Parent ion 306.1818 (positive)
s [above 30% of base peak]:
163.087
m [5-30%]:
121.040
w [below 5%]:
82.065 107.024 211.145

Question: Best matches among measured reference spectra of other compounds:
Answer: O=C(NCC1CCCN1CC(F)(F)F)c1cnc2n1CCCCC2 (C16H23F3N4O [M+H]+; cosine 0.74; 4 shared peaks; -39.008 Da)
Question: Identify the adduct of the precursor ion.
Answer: [M+H]+
Question: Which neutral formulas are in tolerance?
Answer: C16H23N3O3 (+1.9 ppm), C10H24N7O2P (+5.3 ppm), C11H21F2N7O (-10.0 ppm); 16 CHNOPSFCl formulas within 10 ppm
Question: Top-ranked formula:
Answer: C16H23N3O3
Question: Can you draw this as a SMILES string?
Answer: COC(=O)CC1CCCN1C(=O)c1cn2c(n1)CC(C)CC2
Question: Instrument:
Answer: Bruker timsTOF Pro 2
Question: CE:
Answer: 40 eV
Question: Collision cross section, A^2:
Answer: 172.8
